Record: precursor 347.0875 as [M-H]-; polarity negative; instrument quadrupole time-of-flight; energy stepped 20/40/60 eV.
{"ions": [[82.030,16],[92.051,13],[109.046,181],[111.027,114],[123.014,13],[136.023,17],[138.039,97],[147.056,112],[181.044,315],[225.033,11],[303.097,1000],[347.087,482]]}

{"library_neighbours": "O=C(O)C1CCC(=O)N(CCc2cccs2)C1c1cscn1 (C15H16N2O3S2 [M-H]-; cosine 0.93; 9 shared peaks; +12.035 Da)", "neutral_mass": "348.0944", "formula": "C17H17FN2O3S", "rdbe": "10", "groups": "carboxylic acid; lactam; benzene ring; thiazole; aryl fluoride", "smiles": "c1(CCN2C(=O)CCC(C(=O)O)C2c2cscn2)cccc(F)c1"}
